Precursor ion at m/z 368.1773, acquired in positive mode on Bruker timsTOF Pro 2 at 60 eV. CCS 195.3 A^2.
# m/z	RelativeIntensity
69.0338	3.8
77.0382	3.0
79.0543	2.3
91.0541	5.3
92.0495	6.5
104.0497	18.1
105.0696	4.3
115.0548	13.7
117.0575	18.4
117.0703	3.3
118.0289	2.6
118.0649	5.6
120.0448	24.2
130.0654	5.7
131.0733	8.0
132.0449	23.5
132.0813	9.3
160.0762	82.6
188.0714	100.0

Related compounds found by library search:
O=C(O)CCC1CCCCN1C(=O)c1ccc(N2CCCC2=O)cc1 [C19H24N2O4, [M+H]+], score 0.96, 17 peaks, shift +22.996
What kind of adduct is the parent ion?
[M+H]+
Predicted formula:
C21H22FN3O2
Assign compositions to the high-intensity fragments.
188.0714 C11H10NO2+; 160.0762 C10H10NO+; 132.0449 C8H6NO+; 120.0448 C7H6NO+; 117.0575 C8H7N+
Which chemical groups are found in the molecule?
amide; lactam; aniline nitrogen; benzene ring; piperazine; aryl fluoride
Please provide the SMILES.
c1cc(N2CCCC2=O)ccc1C(=O)N1CCN(c2ccccc2F)CC1
